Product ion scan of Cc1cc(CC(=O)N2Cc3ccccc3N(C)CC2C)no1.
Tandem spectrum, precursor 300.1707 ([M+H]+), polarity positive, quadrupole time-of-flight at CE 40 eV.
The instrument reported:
96.0450:16 120.0809:10 121.0889:10 123.0556:100 124.0396:9 132.0810:9 134.0969:16 144.0811:26 145.0889:94 148.1125:11 158.0964:6 160.1124:76 161.1096:20 176.1309:15 177.1383:7 181.0976:12
CCS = 166.5
